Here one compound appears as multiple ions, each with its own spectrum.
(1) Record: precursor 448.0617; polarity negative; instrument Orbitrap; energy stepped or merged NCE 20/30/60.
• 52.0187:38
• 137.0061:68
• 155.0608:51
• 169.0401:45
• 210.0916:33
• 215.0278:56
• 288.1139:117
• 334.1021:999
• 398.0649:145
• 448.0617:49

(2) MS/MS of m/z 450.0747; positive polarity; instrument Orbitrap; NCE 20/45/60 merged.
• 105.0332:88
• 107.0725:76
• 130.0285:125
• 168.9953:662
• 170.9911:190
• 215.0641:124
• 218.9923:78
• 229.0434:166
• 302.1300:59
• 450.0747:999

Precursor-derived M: 449.0690 from 448.0617 as [M-H]-, 449.0674 from 450.0747 as [M+H]+.
FORMULA	C20H17F2N3O3S2
FRAGMENTS	from the [M+H]+ precursor, 229.0434 C12H9N2OS+; 215.0641 C12H11N2S+; 170.9911 C7H4FO2S+; 168.9953 C7H5O3S+; 105.0332 C7H5O+
SMILES	c1(-n2nc3c(c2NC(=O)c2ccccc2S(=O)(=O)C(F)F)CSC3)ccc(C)cc1
